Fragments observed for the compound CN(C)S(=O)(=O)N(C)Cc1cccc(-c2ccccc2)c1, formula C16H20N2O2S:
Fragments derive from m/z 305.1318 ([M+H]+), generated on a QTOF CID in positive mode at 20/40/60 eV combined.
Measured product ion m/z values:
mz,intensity,formula
108.012,3,C2H6NO2S+
128.062,2,
151.054,6,C12H7+
152.062,24,C12H8+
165.070,27,C13H9+
167.087,100,C13H11+
Collision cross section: 165.8
